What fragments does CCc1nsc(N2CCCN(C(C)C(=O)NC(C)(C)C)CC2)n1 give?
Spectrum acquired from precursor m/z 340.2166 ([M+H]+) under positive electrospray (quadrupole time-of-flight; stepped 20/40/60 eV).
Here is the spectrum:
strong (>30%): 170.075 [C7H12N3S+] 239.133 [C11H19N4S+] 340.217 [C16H30N5OS+]
medium (5-30%): 84.081 [C5H10N+] 113.017 [C4H5N2S+] 115.033 [C4H7N2S+] 127.033 [C5H7N2S+] 141.049 [C6H9N2S+] 156.060 [C6H10N3S+] 182.075 [C8H12N3S+] 196.091 [C9H14N3S+] 241.130
